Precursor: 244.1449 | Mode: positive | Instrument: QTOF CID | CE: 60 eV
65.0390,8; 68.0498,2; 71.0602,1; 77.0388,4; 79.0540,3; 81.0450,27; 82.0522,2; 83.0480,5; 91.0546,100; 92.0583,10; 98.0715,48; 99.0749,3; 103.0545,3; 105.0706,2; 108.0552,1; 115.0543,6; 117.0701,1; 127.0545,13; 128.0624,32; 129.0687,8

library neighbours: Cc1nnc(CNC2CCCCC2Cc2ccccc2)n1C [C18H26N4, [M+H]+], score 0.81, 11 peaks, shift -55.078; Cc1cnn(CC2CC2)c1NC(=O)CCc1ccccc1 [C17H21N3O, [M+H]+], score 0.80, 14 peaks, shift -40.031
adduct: [M+H]+
formula: C14H17N3O
diagnostic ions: 91.0546 = benzyl/tropylium; 77.0388 = phenyl
rdbe: 8
smiles: C(CC(=O)Nc1cc(C)n[nH]1)Cc1ccccc1
